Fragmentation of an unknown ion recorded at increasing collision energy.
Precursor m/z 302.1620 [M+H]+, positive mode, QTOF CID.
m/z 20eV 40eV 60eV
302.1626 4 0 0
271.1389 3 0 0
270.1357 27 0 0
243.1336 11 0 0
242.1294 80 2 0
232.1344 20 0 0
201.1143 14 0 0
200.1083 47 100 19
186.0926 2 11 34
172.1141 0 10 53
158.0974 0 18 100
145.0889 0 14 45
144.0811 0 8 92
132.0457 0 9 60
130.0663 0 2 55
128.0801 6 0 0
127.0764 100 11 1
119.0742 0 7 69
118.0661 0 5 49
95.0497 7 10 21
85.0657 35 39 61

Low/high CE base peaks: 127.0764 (C7H11O2+) / 158.0974 (C11H12N+).
Q: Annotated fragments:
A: 270.1357 C14H16N5O+; 232.1344 C14H18NO2+; 200.1083 C13H14NO+; 186.0926 C12H12NO+; 172.1141 C12H14N+; 158.0974 C11H12N+; 145.0889 C10H11N+; 144.0811 C10H10N+
Q: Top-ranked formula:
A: C15H19N5O2
Q: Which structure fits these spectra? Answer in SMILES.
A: C(COC)C1(C(=O)Nc2ccc(Cc3nnn[nH]3)cc2)CC1
Q: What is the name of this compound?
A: 1-(2-methoxyethyl)-N-{4-[(1H-1,2,3,4-tetrazol-5-yl)methyl]phenyl}cyclopropane-1-carboxamide
